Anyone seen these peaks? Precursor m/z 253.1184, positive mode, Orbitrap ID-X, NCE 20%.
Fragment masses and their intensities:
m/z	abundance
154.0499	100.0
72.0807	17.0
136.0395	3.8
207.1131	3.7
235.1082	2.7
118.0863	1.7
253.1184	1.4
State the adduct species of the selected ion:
[M+H]+
Mass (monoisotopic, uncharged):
252.1110
Looking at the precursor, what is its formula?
C12H17N2O4+
Note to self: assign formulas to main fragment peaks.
207.1131 C11H15N2O2+, 136.0395 C7H6NO2+, 72.0807 C4H10N+
Any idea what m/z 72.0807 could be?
C4H10N+
Proposed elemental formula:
C12H16N2O4
Structure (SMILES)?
CCCN(CC(=O)O)C(=O)c1ccc(C)[nH]c1=O
